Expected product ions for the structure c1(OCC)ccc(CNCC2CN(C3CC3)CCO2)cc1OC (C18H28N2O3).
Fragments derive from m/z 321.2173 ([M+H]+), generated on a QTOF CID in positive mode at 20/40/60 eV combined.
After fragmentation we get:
94.0424 12
122.0372 19
137.0609 100
165.0923 70
321.2168 3
Ion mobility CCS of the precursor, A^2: 182.9
